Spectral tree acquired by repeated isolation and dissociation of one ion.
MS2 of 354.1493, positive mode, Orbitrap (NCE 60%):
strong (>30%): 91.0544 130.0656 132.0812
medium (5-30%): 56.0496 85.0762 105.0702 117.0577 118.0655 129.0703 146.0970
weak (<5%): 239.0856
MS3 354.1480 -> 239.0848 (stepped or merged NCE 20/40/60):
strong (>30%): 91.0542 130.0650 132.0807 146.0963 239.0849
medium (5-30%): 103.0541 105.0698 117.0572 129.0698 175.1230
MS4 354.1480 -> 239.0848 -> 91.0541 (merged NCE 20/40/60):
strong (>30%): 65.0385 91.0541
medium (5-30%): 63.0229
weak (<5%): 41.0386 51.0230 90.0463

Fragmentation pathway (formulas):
C16H24N3O4S+ -(C5H9NO2)-> C11H15N2O2S+ -(C4H8N2O2S)-> C7H7+
Q: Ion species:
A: [M+H]+
Q: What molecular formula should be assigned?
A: C16H23N3O4S
Q: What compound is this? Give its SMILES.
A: N1(S(=O)(=O)N2CCOCC2)CCCNC(=O)C1Cc1ccccc1
